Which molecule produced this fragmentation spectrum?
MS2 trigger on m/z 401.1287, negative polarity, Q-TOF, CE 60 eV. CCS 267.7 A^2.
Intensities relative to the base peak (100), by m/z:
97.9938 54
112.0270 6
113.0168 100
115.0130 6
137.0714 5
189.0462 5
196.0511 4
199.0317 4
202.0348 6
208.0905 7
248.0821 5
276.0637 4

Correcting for [M+HCOO]-, the parent compound comes out at 401.1287 - 44.9982 = 356.1305 Da.
Elemental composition C18H20N4O2S (-0.6 ppm, RDBE 11), picked from 78 formulas within 10 ppm.
How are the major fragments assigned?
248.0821 C15H10N3O-, loss of C4H11NO3S
137.0714 C7H9N2O-, loss of C12H12N2O3S
113.0168 C4H5N2S-, loss of C15H16N2O4
112.0270 C4H4N2O2-, loss of C15H17N2O2S
The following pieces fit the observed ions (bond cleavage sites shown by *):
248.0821 *CN(CC#CC)C(=O)c1cccc(-n2ccnc2*)c1
137.0714 *N(CC#CC)CC(=O)NC
113.0168 *n1ccnc1SC
112.0270 *C(=O)N(*)CC(=O)NC
These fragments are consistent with 2-[N-(but-2-yn-1-yl)-1-{3-[2-(methylsulfanyl)-1H-imidazol-1-yl]phenyl}formamido]-N-methylacetamide, C18H20N4O2S (CC#CCN(CC(=O)NC)C(=O)c1cccc(-n2ccnc2SC)c1).
